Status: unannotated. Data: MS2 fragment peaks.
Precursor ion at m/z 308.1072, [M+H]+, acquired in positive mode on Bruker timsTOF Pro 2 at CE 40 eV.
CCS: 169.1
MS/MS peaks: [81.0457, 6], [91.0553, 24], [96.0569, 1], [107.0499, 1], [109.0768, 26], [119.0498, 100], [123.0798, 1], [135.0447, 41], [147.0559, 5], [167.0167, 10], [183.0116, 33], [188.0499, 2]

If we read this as [M+H]+, the neutral should be 308.1072 - 1.0073 = 307.0999 Da.
A 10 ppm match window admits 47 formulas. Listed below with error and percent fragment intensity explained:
C11H18FN3O4S -0.9 ppm, 100%
C12H11F2N7O +2.0 ppm, 100%
C14H17N3O3S +2.8 ppm, 99%
C12H14FN7S -5.3 ppm, 100%
Coverage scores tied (C14H17N3O3S, C12H11F2N7O); formula set to C14H17N3O3S (+2.8 ppm, RDBE 8).
Fragment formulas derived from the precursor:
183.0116 C8H7O3S+, loss of C6H11N3
167.0167 C8H7O2S+, loss of C6H11N3O
119.0498 C8H7O+, loss of C6H11N3O2S
109.0768 C6H9N2+, loss of C8H9NO3S
91.0553 C7H7+, loss of C7H11N3O3S; benzyl/tropylium
81.0457 C4H5N2+, loss of C10H13NO3S
Portions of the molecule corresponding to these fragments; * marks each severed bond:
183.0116 *S(=O)(=O)c1ccc2c(c1)CCO2
119.0498 *c1ccc2c(c1)CCO2
109.0768 *CCCn1cccn1
81.0457 *Cn1cccn1
This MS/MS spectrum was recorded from O=S(=O)(NCCCn1cccn1)c1ccc2c(c1)CCO2, which has the formula C14H17N3O3S.
